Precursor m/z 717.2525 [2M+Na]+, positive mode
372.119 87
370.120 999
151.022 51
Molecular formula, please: C17H21N3O3S
Detected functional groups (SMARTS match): amide; thioether; benzene ring; morpholine
Resolved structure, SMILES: CSc1ccc(C(=O)N2CCOCC2c2noc(C(C)C)n2)cc1
Best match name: 4-[4-(methylsulfanyl)benzoyl]-3-[5-(propan-2-yl)-1,2,4-oxadiazol-3-yl]morpholine
Instrument: Bruker timsTOF Pro 2
Which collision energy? stepped 20/40/60 eV
Collision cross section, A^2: 273.2
